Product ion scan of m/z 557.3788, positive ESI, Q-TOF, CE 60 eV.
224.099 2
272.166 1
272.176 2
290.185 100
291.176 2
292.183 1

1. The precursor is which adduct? [2M+Na]+
2. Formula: C14H25N3O2
3. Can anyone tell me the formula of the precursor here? C28H50N6NaO4+
